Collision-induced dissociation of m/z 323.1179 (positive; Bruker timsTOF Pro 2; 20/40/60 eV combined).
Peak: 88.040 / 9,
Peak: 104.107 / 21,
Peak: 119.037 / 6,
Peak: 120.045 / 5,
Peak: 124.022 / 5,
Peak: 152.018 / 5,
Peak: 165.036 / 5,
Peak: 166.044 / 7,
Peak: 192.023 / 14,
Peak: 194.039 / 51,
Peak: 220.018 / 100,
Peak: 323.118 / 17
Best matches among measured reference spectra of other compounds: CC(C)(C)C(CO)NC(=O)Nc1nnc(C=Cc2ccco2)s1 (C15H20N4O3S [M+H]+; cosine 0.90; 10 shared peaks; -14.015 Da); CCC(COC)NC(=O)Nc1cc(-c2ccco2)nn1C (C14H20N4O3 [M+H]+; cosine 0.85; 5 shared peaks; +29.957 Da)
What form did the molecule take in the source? [M+H]+
Possible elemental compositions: C14H15F5N2O (+0.5 ppm), C8H17F3N4O6 (+1.9 ppm), C14H18N4O3S (+2.1 ppm), C12H20FN2O5P (+3.8 ppm), C12H20F5O2P (-4.6 ppm); 61 CHNOPSFCl formulas within 10 ppm
Assigned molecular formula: C14H18N4O3S
Calculate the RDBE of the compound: 8
List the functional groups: alcohol; urea; furan
Proposed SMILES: CC(C)N(CCO)C(=O)Nc1nnc(C=Cc2ccco2)s1
